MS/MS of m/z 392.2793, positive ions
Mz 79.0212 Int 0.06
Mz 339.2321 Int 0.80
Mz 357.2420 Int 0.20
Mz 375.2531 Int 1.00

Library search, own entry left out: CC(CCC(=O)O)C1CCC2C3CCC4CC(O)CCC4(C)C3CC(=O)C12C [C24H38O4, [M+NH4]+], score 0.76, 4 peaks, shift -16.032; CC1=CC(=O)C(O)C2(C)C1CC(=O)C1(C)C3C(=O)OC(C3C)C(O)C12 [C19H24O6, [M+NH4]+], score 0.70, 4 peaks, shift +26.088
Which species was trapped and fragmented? [M+NH4]+
What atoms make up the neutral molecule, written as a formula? C23H34O4
Can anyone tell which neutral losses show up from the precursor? H3N (ammonia from the adduct) to 375.2531
Class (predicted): Steroids and steroid derivatives / Steroid lactones
Biosynthetic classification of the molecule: Terpenoids > Steroids
Give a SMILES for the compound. CC12CCC(O)CC1CCC1C2CCC2(C)C(C3=CC(=O)OC3)CCC12O
Proposed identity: Uzarigenin
Which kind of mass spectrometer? Orbitrap ID-X
Energy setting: NCE 15
